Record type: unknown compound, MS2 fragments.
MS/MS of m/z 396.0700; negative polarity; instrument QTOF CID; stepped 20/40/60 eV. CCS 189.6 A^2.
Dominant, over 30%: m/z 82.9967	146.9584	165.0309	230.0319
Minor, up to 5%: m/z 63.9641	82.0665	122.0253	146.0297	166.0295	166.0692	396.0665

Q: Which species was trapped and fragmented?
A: [M-H]-
Q: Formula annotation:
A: C16H19N3O5S2
Q: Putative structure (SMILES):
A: NC(=O)c1ccc(CNC(=O)c2sccc2S(=O)(=O)N2CCCCC2)o1
